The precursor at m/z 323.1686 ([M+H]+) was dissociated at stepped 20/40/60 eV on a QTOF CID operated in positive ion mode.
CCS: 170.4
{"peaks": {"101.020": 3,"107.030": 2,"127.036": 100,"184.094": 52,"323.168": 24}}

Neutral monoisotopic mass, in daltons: 322.1605. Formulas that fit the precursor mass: C11H18N10O2 (-0.3 ppm), C16H20F2N4O (+2.5 ppm), C14H26O8 (-4.5 ppm), C19H19FN4 (+6.0 ppm); 28 CHNOPSFCl formulas within 10 ppm. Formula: C16H20F2N4O. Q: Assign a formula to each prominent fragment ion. 184.094 C10H12F2N+, 127.036 C7H5F2+. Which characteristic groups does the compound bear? amide, tertiary amine, benzene ring, pyrazole, aryl fluoride. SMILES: CCN(CC(=O)Nc1c(C)n[nH]c1C)Cc1c(F)cccc1F. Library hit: 2-{[(2,6-difluorophenyl)methyl](ethyl)amino}-N-(3,5-dimethyl-1H-pyrazol-4-yl)acetamide.
